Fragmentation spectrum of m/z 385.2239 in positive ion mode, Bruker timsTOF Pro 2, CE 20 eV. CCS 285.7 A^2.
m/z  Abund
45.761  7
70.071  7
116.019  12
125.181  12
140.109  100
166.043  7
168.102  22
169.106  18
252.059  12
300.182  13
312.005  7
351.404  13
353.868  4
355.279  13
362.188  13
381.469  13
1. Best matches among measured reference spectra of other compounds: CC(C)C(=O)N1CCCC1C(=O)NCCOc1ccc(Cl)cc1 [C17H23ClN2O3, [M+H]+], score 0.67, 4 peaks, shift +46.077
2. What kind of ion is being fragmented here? [M+H]+
3. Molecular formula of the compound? C21H28N4O3
4. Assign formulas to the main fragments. 168.102 C9H14NO2+
5. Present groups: amide; lactam; benzene ring
6. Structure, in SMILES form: CC(C)(C)c1nc(-c2ccc(NC(=O)CN3CCCCCCC3=O)cc2)no1
